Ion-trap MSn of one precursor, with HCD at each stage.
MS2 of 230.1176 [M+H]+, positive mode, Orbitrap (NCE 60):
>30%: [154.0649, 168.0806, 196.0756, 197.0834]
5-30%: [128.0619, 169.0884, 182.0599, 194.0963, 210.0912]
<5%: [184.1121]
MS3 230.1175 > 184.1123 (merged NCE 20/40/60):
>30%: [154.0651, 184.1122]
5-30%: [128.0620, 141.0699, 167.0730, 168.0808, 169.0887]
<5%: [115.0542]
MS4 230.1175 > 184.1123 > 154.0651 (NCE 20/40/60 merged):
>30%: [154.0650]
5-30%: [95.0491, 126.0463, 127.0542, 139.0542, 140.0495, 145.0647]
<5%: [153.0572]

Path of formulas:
C14H16NO2+ -(CH2O2)-> C13H14N+ -(C2H6)-> C11H8N+
formula: C14H15NO2
smiles: c1cc(C)n(-c2ccc(C)cc2C(=O)O)c1C
name: 2-(2,5-dimethyl-1H-pyrrol-1-yl)-5-methylbenzoic acid
